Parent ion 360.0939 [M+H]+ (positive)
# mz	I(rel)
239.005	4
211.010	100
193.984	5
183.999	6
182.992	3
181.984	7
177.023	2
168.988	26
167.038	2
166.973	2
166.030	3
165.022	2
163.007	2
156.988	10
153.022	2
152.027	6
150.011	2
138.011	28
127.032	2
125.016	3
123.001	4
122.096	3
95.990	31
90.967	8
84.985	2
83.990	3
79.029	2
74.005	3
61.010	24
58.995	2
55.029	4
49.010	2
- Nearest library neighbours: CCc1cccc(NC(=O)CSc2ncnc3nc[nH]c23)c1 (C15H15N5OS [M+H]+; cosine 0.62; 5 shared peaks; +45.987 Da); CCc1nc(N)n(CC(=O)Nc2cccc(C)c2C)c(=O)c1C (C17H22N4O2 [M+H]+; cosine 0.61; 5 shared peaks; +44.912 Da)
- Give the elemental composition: C16H17N5OS2
- Give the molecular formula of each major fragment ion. 211.010 C7H7N4S2+, 193.984 C7H4N3S2+, 183.999 C6H6N3S2+, 181.984 C6H4N3S2+, 168.988 C6H5N2S2+, 156.988 C5H5N2S2+, 152.027 C6H6N3S+, 138.011 C5H4N3S+
- What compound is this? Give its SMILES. O=C(CSc1nc(N)nc(SC)c1C#N)Nc1c(C)cccc1C
- Which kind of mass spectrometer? Orbitrap ID-X
- Energy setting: NCE 60
